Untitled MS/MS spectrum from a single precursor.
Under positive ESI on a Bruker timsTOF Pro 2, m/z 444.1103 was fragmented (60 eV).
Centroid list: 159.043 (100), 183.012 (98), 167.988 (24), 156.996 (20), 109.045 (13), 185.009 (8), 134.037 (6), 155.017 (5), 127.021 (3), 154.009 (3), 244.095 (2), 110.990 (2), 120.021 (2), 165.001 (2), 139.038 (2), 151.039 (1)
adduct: [M+H]+
formula: C20H20F3NO5S
smiles: CN(Cc1ccc(C(F)(F)F)cc1)C(=O)CCS(=O)(=O)c1ccc2c(c1)OCCO2
